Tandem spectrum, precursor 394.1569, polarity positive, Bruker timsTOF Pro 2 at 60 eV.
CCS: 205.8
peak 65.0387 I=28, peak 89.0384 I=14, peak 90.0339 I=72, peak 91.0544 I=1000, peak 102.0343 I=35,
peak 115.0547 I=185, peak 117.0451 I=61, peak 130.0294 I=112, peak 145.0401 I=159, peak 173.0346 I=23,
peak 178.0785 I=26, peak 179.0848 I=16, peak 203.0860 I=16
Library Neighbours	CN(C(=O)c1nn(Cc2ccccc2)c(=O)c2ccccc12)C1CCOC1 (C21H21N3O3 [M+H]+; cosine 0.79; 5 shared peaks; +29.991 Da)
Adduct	[M+H]+
Formula	C25H19N3O2
Fragments	145.0401 C8H5N2O+, 130.0294 C8H4NO+, 117.0451 C7H5N2+, 115.0547 C9H7+, 91.0544 C7H7+
Smiles	n1(Cc2ccccc2)nc(C(=O)NCC#Cc2ccccc2)c2ccccc2c1=O
